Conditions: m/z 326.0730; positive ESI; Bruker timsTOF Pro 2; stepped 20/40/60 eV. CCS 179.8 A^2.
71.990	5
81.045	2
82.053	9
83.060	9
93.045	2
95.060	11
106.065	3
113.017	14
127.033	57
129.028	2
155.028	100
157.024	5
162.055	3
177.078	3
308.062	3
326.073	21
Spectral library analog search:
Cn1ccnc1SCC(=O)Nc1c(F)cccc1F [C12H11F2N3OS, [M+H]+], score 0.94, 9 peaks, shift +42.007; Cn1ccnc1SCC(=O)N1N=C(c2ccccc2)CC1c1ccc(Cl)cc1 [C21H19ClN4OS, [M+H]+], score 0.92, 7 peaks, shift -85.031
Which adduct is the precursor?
[M+H]+
Formula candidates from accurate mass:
C11H11N5O7 (-0.4 ppm), C14H16ClN3O2S (+1.7 ppm), C20H8FN3O (+1.8 ppm), C12H15N5O2S2 (-3.1 ppm), C14H10F3N3O3 (-5.2 ppm); 80 CHNOPSFCl formulas within 10 ppm
Formula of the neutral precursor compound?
C14H16ClN3O2S
Assign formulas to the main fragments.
155.028 C6H7N2OS+; 127.033 C5H7N2S+; 113.017 C4H5N2S+; 83.060 C4H7N2+; 82.053 C4H6N2+
Q: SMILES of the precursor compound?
COc1cc(Cl)c(C)cc1NC(=O)CSc1nccn1C
What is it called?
N-(4-chloro-2-methoxy-5-methylphenyl)-2-[(1-methyl-1H-imidazol-2-yl)sulfanyl]acetamide
